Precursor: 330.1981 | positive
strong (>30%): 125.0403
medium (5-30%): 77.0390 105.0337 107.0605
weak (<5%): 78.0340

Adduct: [M+H]+
Neutral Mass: 329.1903
Candidate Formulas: C19H24FN3O (+1.5 ppm), C14H27N5O2S (+6.9 ppm), C9H28ClN9S (+9.5 ppm); 24 CHNOPSFCl formulas within 10 ppm
Formula: C19H24FN3O
Fragments: 125.0403 C7H6FO+; 107.0605 C6H7N2+; 105.0337 C7H5O+; 78.0340 C5H4N+; 77.0390 C6H5+
Smiles: c1cc(CNC2CCN(c3ccccn3)CC2)cc(F)c1OCC
Instrument: Bruker timsTOF Pro 2
Collision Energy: 60 eV
Ccs: 178.8
